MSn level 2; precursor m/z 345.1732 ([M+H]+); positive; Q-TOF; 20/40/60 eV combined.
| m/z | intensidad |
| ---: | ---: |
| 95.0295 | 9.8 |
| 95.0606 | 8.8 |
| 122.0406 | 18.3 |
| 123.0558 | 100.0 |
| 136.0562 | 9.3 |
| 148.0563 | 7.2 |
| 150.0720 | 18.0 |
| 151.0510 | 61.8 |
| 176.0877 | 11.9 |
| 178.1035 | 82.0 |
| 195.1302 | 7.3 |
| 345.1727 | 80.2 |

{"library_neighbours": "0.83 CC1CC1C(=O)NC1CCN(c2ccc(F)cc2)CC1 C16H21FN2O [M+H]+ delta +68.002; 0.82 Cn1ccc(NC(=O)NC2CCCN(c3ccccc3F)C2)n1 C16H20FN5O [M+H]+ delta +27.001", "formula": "C18H21FN4O2", "precursor_ion": "C18H22FN4O2+", "fragments": "178.1035 C11H13FN+, 151.0510 C7H7N2O2+, 123.0558 C6H7N2O+", "smiles": "c1ccc(N2CCCC(NC(=O)Cn3nc(C)ccc3=O)C2)cc1F"}
